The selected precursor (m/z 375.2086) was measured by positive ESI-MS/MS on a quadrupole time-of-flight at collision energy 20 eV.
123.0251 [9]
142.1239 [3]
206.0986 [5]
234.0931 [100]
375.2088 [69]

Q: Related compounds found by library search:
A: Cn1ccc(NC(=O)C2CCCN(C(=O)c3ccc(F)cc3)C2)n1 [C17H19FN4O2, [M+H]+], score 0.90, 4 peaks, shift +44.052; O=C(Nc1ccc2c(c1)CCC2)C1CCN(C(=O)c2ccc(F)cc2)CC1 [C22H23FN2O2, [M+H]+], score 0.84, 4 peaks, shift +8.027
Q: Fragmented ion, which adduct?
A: [M+H]+
Q: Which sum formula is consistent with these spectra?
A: C21H27FN2O3
Q: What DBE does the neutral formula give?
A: 9
Q: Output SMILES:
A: C1CN(C(=O)C2CCCN(C(=O)c3ccc(F)cc3)C2)C2CCCCC2O1
